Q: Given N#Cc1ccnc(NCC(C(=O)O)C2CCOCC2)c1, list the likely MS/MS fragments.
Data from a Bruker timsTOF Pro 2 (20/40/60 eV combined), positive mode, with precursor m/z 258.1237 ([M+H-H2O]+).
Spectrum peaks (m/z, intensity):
strong (>30%): 132.0560 [C7H6N3+]
medium (5-30%): 95.0485 [C6H7O+] 103.0297 [C6H3N2+] 105.0449 [C6H5N2+] 258.1272 [C14H16N3O2+]
weak (<5%): 76.0167 [C5H2N+] 76.0238 139.0748 [C8H11O2+]
CCS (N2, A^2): 160.6
